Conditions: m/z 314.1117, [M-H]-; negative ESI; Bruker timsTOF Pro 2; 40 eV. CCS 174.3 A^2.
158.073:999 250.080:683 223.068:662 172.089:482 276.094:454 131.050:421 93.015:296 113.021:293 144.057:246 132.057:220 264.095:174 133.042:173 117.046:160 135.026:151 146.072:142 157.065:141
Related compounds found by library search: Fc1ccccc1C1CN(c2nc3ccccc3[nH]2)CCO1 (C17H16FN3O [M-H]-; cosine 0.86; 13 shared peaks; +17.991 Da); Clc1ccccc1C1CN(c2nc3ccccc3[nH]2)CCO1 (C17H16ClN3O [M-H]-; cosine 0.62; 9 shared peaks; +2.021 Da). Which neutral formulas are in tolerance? C17H15F2N3O (+2.1 ppm), C16H20ClF2NO (-3.7 ppm), C11H25NO5S2 (+5.0 ppm), C16H17N3O4 (-9.3 ppm); 42 CHNOPSFCl formulas within 10 ppm. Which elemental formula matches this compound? C17H15F2N3O. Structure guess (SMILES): c1(N2CCOC(c3ccc(F)cc3F)C2)nc2ccccc2[nH]1.
